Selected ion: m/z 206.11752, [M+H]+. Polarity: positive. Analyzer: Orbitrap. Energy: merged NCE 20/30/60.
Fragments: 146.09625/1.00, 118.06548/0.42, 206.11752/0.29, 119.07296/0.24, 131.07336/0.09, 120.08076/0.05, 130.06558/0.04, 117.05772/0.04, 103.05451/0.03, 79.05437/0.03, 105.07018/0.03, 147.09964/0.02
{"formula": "C12H15NO2", "smiles": "CC(CC(=O)O)N1CCc2ccccc21"}
